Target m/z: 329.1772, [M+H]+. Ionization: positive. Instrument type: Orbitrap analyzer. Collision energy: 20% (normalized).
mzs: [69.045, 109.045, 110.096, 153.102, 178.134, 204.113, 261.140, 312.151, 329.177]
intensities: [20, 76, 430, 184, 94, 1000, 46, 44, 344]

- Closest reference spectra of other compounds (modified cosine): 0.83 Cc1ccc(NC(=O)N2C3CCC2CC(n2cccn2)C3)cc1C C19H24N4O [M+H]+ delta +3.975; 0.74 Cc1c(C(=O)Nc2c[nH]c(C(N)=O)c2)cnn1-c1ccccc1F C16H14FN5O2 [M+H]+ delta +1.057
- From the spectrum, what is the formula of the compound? C18H21FN4O
- Write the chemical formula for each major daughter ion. 204.113 C11H14N3O+, 153.102 C8H13N2O+, 110.096 C7H12N+
- SMILES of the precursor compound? O=C(NCc1ccc(F)cc1)N1C2CCC1CC(n1cccn1)C2
